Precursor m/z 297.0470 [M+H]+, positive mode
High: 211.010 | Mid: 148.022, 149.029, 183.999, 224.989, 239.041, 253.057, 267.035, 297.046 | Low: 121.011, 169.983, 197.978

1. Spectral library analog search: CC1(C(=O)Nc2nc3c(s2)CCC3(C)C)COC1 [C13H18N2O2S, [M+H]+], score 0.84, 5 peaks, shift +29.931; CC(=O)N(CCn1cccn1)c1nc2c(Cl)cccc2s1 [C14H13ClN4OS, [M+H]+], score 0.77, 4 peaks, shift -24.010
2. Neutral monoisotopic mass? 296.0386
3. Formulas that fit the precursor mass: C9H16Cl2F2O4 (+1.2 ppm), C11H12N4O2S2 (-1.5 ppm), C13H13ClN2O2S (+3.7 ppm), C8H11ClF2N6S (-8.5 ppm), C10H14ClF5S (-9.3 ppm); 74 CHNOPSFCl formulas within 10 ppm
4. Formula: C13H13ClN2O2S
5. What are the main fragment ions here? 224.989 C9H6ClN2OS+; 211.010 C9H8ClN2S+; 183.999 C8H7ClNS+
6. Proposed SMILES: Cc1ccc(Cl)c2sc(NC(=O)C3(C)COC3)nc12
7. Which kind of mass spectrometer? Bruker timsTOF Pro 2
8. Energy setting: 20/40/60 eV combined
9. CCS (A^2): 164.0
